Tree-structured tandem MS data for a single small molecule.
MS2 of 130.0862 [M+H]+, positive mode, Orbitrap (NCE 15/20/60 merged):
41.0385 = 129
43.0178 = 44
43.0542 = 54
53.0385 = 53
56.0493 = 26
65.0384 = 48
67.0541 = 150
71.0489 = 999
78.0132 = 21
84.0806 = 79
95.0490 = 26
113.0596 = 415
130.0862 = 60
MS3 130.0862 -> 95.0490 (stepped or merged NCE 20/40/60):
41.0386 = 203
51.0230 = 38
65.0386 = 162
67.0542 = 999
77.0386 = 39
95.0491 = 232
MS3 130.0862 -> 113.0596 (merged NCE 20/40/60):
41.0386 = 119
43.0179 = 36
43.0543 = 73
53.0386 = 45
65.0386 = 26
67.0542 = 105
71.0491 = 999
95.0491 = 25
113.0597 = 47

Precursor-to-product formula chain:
C6H12NO2+ -(H5NO)-> C6H7O+
C6H12NO2+ -(H3N)-> C6H9O2+
Q: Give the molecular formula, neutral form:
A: C6H11NO2
Q: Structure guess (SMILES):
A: C=CC(N)CCC(=O)O
Q: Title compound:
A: vigabatrin
